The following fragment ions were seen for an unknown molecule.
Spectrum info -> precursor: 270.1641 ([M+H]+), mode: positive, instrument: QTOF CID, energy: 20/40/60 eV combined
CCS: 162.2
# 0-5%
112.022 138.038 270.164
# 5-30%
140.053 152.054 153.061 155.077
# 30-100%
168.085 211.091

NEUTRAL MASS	269.1562
PRECURSOR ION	C13H24N3OS+
FRAGMENTS	211.091 C10H15N2OS+; 168.085 C9H14NS+; 155.077 C8H13NS+; 153.061 C8H11NS+; 152.054 C8H10NS+
FORMULA	C13H23N3OS
RDBE	4
GROUPS	urea; thiazole
SMILES	CCN(C)C(=O)NCCc1nc(C(C)(C)C)cs1
